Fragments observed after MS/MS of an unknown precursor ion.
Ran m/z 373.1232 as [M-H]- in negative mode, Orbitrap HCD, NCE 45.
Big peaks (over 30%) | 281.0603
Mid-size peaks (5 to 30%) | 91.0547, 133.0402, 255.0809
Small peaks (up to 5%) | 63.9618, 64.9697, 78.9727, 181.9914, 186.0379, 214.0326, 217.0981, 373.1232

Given [M-H]-, one obtains M = 373.1232 + 1.0073 = 374.1305 Da.
formula_candidates=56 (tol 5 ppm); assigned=C19H22N2O4S; error=+1.2 ppm; rdbe=10
Interpretation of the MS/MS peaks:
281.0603 C12H13N2O4S-, loss of toluene (C7H8)
255.0809 C11H15N2O3S-, loss of C8H6O
91.0547 C7H7-, loss of C12H14N2O4S
78.9727 HNO2S-, loss of C19H20NO2
64.9697 HO2S-, loss of C19H20N2O2
Best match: 2-phenyl-N-(4-{[(tetrahydro-2-furanylmethyl)amino]sulfonyl}phenyl)acetamide (C19H22N2O4S), SMILES O=C(Cc1ccccc1)Nc1ccc(S(=O)(=O)NCC2CCCO2)cc1
